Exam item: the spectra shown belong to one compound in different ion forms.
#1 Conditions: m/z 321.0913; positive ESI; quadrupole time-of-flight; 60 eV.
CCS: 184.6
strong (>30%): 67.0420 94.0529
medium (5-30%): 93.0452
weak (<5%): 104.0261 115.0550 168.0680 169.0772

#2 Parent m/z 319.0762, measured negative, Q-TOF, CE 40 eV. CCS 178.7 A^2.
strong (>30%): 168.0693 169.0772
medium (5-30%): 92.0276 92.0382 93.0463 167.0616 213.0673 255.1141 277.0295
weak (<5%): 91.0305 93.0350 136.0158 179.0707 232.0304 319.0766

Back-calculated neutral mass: 320.0840 from 321.0913 as [M+H]+, 320.0835 from 319.0762 as [M-H]-.
- Which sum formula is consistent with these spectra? C15H16N2O4S
- Top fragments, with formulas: from the [M+H]+ precursor, 94.0529 C5H6N2+, 93.0452 C5H5N2+
- What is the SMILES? CCCOC(=O)c1ccc(S(=O)(=O)Nc2cccnc2)cc1
